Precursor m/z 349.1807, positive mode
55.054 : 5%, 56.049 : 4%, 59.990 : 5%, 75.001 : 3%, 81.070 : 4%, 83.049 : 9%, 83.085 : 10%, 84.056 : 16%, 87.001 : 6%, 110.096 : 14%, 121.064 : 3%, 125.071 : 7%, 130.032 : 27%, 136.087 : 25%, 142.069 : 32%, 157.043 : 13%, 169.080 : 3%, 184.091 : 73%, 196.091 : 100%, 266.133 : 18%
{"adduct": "[M+H]+", "neutral_mass": "348.1732", "candidate_formulas": "C16H24N6OS (+0.6 ppm), C15H26ClFN4O2 (+1.7 ppm), C13H22F6N4 (-4.1 ppm), C21H21FN4 (-4.6 ppm); 27 CHNOPSFCl formulas within 5 ppm", "formula": "C16H24N6OS", "fragments": "266.133 C13H20N3OS+, 196.091 C9H14N3S+, 184.091 C8H14N3S+, 136.087 C7H10N3+, 84.056 C3H6N3+", "smiles": "Cn1ncnc1C1(O)CCN(c2nc(C3CCCCC3)ns2)CC1", "instrument": "Orbitrap ID-X", "collision_energy": "60% (normalized)"}
